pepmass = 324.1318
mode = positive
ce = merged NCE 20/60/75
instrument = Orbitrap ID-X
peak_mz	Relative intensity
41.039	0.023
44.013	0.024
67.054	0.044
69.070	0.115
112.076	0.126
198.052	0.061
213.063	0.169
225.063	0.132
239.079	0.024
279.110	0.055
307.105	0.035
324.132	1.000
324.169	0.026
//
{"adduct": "[M+H]+", "precursor_ion": "C16H17F3N3O+", "formula": "C16H16F3N3O", "smiles": "NC(=O)C1CCN(c2ccnc3cc(C(F)(F)F)ccc23)CC1"}
